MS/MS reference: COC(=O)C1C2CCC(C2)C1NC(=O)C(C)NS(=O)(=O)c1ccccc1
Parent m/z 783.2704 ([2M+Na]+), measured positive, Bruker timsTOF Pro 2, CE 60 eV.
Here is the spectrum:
138.090, 0.15 (C6H13NNaO+)
166.085, 0.10 (C7H13NNaO2+)
184.044, 0.49 (C8H10NO2S+)
349.122, 1.00 (C17H21N2O4S+)
Ion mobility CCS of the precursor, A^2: 265.9
